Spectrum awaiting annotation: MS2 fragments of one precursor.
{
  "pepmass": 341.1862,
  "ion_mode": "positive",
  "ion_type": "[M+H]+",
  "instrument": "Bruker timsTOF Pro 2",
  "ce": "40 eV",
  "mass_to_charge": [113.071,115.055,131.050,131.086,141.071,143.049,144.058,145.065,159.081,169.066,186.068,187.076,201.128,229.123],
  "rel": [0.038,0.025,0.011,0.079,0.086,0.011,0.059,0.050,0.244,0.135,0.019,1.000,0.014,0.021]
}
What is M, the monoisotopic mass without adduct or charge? 340.1787
What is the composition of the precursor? C20H25N2O3+
Which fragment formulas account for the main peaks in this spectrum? 187.076 C12H11O2+; 169.066 C12H9O+; 159.081 C11H11O+; 141.071 C11H9+; 131.086 C10H11+
Formula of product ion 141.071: C11H9+
What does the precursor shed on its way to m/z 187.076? C8H14N2O
Proposed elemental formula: C20H24N2O3
Unsaturation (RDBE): 10
Groups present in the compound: amide, benzene ring
Proposed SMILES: CC(C)c1ccc2c(c1)C1(CCO2)CC1C(=O)N(C)Cc1ccon1
